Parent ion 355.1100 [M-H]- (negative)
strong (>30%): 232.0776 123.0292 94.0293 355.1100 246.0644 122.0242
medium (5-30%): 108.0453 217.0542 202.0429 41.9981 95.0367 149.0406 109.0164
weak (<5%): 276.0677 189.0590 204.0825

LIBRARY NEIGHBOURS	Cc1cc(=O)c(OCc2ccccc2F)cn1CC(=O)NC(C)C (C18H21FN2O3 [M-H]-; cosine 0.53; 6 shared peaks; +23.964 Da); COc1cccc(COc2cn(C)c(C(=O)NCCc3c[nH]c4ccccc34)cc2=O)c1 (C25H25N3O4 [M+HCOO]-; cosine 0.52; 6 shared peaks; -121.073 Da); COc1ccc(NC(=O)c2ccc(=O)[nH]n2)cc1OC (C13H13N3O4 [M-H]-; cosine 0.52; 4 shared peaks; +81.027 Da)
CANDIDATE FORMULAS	C19H17FN2O4 (+0.1 ppm), C12H22F5O4P (-0.9 ppm), C13H22ClF5O3 (-1.4 ppm), C13H21N6O2PS (-3.2 ppm), C8H20ClF3N6O4 (-3.9 ppm); 52 CHNOPSFCl formulas within 5 ppm
FORMULA	C19H17FN2O4
FRAGMENTS	246.0644 C12H10N2O4-; 232.0776 C13H11FNO2-; 217.0542 C12H8FNO2-; 122.0242 C6H4NO2-; 108.0453 C6H6NO-; 95.0367 C5H5NO-; 94.0293 C5H4NO-; 41.9981 CNO-
DIAGNOSTIC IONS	41.9981 = cyanate
SMILES	Cn1cc(OCc2ccc(F)cc2)c(=O)cc1C(=O)NCc1ccco1
INSTRUMENT	Orbitrap ID-X
COLLISION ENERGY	stepped or merged NCE 20/30/60
